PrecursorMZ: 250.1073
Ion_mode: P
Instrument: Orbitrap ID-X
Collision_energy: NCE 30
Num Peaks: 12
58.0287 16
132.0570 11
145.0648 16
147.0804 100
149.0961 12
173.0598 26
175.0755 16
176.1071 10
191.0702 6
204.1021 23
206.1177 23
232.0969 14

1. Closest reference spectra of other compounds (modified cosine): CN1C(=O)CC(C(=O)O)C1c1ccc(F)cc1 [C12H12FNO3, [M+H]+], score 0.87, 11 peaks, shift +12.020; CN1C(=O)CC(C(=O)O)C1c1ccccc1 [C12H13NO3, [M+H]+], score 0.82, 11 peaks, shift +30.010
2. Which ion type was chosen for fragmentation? [M+H]+
3. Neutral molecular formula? C13H15NO4
4. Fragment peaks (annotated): 206.1177 C12H16NO2+, 204.1021 C12H14NO2+, 173.0598 C11H9O2+, 147.0804 C10H11O+, 145.0648 C10H9O+
5. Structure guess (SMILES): c1cc(OC)ccc1C1C(C(=O)O)CC(=O)N1C
